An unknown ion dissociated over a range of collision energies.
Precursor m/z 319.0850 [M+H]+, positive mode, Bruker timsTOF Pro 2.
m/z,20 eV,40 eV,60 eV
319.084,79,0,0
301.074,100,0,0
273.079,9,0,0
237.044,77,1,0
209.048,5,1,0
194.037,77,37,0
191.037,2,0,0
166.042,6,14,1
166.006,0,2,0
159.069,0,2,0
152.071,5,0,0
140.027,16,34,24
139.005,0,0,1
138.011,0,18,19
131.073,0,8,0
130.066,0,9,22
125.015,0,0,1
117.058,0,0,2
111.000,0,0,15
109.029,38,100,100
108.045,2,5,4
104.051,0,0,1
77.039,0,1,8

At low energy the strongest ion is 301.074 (C16H14ClN2O2+), but at high energy 109.029 (C6H5O2+) outgrows it.
Key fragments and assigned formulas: 301.074 C16H14ClN2O2+, 237.044 C11H10ClN2O2+, 194.037 C10H9ClNO+, 166.042 C9H9ClN+, 140.027 C7H7ClN+, 138.011 C7H5ClN+, 130.066 C9H8N+, 111.000 C6H4Cl+
Chemical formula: C16H15ClN2O3
What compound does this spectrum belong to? N-[1-(2-chlorophenyl)-2-oxopyrrolidin-3-yl]-5-methylfuran-2-carboxamide
Tentative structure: c1ccc(N2CCC(NC(=O)c3ccc(C)o3)C2=O)c(Cl)c1
